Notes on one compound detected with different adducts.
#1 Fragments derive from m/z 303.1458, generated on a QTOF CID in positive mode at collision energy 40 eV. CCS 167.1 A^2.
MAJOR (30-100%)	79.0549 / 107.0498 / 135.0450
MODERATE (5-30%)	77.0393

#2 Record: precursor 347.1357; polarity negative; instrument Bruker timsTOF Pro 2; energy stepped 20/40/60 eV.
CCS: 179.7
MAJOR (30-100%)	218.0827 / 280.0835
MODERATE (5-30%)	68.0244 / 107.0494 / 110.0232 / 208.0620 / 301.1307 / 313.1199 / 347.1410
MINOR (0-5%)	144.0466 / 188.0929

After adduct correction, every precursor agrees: 302.1385 from 303.1458 as [M+H]+, 302.1375 from 347.1357 as [M+HCOO]-.
Q: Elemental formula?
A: C15H18N4O3
Q: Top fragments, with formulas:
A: from the [M+HCOO]- precursor, 301.1307 C15H17N4O3-; 218.0827 C12H12NO3-; 110.0232 C5H4NO2-; 107.0494 C7H7O-; 68.0244 C2H2N3-
Q: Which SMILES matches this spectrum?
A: O=C(c1ccoc1C1CC1)N1CCC(O)(Cn2ccnn2)C1
